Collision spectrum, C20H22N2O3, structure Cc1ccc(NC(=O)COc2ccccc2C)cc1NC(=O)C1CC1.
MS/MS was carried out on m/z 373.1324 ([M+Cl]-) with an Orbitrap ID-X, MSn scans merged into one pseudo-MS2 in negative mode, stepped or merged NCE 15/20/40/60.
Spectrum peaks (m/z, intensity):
# tall, above 30% of base peak
337.155 [C20H21N2O3-] / 107.050 / 279.150 [C18H19N2O-]
